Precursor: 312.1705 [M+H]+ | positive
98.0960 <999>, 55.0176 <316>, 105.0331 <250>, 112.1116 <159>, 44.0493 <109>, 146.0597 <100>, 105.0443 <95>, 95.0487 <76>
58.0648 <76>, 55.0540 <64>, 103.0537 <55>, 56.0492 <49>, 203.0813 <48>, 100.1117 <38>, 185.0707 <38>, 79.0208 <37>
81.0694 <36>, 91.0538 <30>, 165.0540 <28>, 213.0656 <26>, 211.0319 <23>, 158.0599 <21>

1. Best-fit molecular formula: C18H21N3O2
2. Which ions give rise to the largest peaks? 112.1116 C7H14N+; 98.0960 C6H12N+; 55.0176 C3H3O+
3. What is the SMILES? c1(=O)cc(-c2ccccc2)ncn1CC(=O)N1CCCCCC1
4. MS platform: Orbitrap ID-X
5. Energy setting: 60% (normalized)
